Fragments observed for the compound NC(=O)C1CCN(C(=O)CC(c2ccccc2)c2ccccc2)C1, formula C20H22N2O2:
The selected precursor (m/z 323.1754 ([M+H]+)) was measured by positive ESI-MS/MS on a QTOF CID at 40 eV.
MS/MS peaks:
- over 30%: 167.086
- 5 to 30%: 98.060 / 115.087 / 165.071 / 152.063 / 86.060 / 166.077
